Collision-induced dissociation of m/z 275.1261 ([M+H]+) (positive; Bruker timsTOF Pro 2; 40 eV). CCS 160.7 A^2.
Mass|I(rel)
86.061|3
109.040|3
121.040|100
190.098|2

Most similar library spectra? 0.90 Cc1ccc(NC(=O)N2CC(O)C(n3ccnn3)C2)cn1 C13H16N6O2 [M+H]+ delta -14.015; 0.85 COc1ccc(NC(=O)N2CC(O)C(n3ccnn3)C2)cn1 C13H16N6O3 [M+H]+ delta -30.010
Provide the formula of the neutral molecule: C12H14N6O2
Q: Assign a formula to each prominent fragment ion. 121.040 C6H5N2O+, 86.061 C4H8NO+
Can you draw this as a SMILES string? O=C(Nc1cccnc1)N1CC(O)C(n2ccnn2)C1
